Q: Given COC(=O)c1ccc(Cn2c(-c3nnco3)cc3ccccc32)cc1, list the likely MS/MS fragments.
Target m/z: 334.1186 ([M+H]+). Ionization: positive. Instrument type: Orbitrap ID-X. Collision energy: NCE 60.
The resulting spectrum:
66.0462:9 90.0461:36 118.0411:86 121.0646:100 122.0361:5 144.0442:9 149.0596:30 204.0809:6 217.0893:5 274.0982:8
